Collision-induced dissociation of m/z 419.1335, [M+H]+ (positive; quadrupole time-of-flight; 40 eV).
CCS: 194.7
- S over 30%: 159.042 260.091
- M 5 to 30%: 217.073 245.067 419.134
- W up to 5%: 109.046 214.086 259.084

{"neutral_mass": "418.1253", "precursor_ion": "C20H18F3N4O3+", "fragments": "259.084 C12H11N4O3+; 245.067 C11H9N4O3+; 159.042 C8H6F3+", "formula": "C20H17F3N4O3", "rdbe": "13", "groups": "methoxy; benzene ring; pyrimidine; trifluoromethyl", "smiles": "COc1cc2c(cc1OC)n(Cc1cccc(C(F)(F)F)c1)c(=O)n1nc(C)nc21", "name": "8,9-dimethoxy-2-methyl-6-{[3-(trifluoromethyl)phenyl]methyl}-5H,6H-[1,2,4]triazolo[1,5-c]quinazolin-5-one"}
